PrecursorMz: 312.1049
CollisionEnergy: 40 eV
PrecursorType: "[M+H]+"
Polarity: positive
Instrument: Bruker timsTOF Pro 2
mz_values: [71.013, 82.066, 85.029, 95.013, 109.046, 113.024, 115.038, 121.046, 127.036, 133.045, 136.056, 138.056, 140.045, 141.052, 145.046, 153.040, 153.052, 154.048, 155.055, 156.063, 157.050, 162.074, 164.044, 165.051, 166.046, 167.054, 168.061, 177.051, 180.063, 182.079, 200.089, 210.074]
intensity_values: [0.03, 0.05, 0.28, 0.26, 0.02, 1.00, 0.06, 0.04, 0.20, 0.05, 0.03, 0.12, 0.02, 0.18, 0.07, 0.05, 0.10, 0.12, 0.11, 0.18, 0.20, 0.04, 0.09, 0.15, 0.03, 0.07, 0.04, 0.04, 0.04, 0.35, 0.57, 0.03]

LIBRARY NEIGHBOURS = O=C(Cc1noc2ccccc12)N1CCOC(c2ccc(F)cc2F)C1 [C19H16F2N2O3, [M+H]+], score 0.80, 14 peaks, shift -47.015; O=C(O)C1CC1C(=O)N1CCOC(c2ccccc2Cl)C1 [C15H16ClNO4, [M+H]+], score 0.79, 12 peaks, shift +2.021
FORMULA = C15H15F2NO4
FRAGMENTS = 200.089 C10H12F2NO+; 182.079 C10H10F2N+; 85.029 C4H5O2+
SMILES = O=C(O)C1CC1C(=O)N1CCOC(c2ccc(F)c(F)c2)C1
